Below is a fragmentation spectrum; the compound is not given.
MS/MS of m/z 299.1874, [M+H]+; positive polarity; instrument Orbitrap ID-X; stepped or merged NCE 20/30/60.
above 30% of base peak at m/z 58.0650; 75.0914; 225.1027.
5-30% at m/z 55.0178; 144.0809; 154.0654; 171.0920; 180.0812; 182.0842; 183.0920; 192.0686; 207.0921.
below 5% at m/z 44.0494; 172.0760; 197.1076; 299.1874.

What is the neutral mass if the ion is [M+H]+? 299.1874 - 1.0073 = 298.1801 Da.
Of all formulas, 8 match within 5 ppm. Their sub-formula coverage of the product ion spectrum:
C14H23FN4O2 -1.3 ppm, 51%
C9H24ClFN8 +1.6 ppm, 77%
C17H22N4O +2.6 ppm, 96%
Note: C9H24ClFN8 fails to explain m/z 55.0178, but C17H22N4O accounts for it as C3H3O+.
Top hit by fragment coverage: C17H22N4O [+2.6 ppm, RDBE 9]
Formulas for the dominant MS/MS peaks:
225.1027 C14H13N2O+, loss of C3H10N2
207.0921 C14H11N2+, loss of C3H12N2O
183.0920 C12H11N2+, loss of C5H12N2O
171.0920 C11H11N2+, loss of C6H12N2O
75.0914 C3H11N2+, loss of C14H12N2O
58.0650 C3H8N+, loss of C14H15N3O
55.0178 C3H3O+, loss of C14H20N4
Pieces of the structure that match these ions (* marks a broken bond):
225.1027 *Cc1c[nH]cc1-c1cccc(NC(=O)C=C)c1
183.0920 *c1cccc(-c2c[nH]cc2CN(*)C)c1
171.0920 *Cc1c[nH]cc1-c1cccc(N*)c1
75.0914 *N(C)CCN
Name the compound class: Pyrroles / Substituted pyrroles
Formula C17H22N4O - structure C=CC(=O)Nc1cccc(-c2c[nH]cc2CN(C)CCN)c1.
